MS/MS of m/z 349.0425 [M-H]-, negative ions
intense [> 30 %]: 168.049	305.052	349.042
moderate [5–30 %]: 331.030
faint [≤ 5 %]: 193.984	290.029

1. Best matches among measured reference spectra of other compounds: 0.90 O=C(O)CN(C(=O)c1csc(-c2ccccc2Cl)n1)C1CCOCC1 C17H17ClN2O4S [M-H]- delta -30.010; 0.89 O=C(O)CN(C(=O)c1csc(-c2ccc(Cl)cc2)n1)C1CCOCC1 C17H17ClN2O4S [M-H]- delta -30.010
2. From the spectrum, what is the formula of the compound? C16H15ClN2O3S
3. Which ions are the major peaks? 331.030 C16H12ClN2O2S-, 305.052 C15H14ClN2OS-
4. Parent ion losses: H2O (water) to 331.030, CO2 (carbon dioxide) to 305.052
5. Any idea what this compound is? 1-[2-(4-chlorophenyl)-1,3-thiazole-4-carbonyl]-2-methylpyrrolidine-2-carboxylic acid
6. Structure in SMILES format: CC1(C(=O)O)CCCN1C(=O)c1csc(-c2ccc(Cl)cc2)n1
7. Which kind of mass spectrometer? Bruker timsTOF Pro 2
8. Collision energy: 20 eV
9. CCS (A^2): 184.3
